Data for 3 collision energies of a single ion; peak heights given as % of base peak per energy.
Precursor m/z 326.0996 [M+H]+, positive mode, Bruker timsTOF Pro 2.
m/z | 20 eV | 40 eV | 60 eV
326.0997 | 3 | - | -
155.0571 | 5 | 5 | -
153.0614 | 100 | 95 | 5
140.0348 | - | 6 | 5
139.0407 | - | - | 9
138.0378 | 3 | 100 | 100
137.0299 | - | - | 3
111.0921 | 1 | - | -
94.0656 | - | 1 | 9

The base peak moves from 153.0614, C8H11NS+, at the lowest energy to 138.0378, C7H8NS+, at the highest.
What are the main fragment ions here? 153.0614 C8H11NS+, 138.0378 C7H8NS+
Elemental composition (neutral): C14H19N3O2S2
Structure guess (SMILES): CSc1ccc(N(C)S(=O)(=O)c2cn(C(C)C)cn2)cc1
